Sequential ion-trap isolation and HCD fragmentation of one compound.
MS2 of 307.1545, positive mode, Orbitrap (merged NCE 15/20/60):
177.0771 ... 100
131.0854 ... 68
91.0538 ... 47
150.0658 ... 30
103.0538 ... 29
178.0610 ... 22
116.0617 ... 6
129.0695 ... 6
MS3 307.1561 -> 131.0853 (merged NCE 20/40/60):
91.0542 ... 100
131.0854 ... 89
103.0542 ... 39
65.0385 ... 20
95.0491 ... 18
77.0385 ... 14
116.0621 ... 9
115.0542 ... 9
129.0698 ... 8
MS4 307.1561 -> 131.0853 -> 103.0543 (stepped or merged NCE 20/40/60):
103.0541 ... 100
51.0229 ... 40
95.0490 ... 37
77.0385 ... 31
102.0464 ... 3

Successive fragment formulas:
C18H19N4O+ -(C8H8N4O)-> C10H11+ -(C2H4)-> C8H7+
Which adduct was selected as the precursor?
[M+H]+
Predicted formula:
C18H18N4O
Any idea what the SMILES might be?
Cn1cnc2c(C(=O)NC3(c4ccccc4)CCC3)ccnc21
